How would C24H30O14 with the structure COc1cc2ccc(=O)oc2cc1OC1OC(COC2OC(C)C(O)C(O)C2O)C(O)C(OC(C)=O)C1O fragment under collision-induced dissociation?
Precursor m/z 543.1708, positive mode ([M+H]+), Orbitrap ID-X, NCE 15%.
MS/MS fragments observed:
129.055 (0.02) = C6H9O3+
145.050 (0.02) = C6H9O4+
193.050 (1.00) = C10H9O4+
397.113 (0.21) = C18H21O10+
